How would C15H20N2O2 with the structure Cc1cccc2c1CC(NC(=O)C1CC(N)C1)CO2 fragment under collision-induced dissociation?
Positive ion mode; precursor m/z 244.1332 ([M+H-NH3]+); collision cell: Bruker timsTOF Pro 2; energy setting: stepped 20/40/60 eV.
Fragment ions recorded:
m/e RelativeIntensity ion
77.039 0.15 C6H5+
79.055 0.04 C6H7+
91.055 0.53 C7H7+
103.055 0.13 C8H7+
104.062 0.10 C8H8+
115.055 0.11 C9H7+
117.070 0.24 C9H9+
119.086 0.63 C9H11+
128.063 0.05 C10H8+
129.070 0.05 C10H9+
131.050 0.06 C9H7O+
132.057 0.11 C9H8O+
136.053 0.04 C8H8O2+
147.081 1.00 C10H11O+
244.133 0.79 C15H18NO2+
CCS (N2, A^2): 157.5
